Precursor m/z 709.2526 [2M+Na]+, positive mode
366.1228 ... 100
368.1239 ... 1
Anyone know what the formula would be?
C21H17N3O2
Which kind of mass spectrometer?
Bruker timsTOF Pro 2
CE:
40 eV
Collision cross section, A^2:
258.3
